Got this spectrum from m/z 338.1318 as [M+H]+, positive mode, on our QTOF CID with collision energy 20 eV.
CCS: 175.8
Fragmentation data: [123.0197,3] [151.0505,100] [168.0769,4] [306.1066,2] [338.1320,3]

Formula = C16H17F2N3O3
Name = N-[1-(3,4-difluorophenyl)-2-methoxyethyl]-5H,6H,7H-pyrazolo[3,2-b][1,3]oxazine-3-carboxamide
Smiles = COCC(NC(=O)c1cnn2c1OCCC2)c1ccc(F)c(F)c1
